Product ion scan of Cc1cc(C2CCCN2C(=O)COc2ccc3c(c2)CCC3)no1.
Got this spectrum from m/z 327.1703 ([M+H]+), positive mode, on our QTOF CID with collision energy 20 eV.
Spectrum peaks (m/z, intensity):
70.065 10 C4H8N+
136.076 3 C8H10NO+
147.081 28 C10H11O+
151.087 31 C8H11N2O+
152.071 3
153.103 22 C8H13N2O+
165.103 50 C9H13N2O+
193.098 36 C10H13N2O2+
216.139 40 C14H18NO+
244.134 18 C15H18NO2+
309.160 7 C19H21N2O2+
327.171 100 C19H23N2O3+
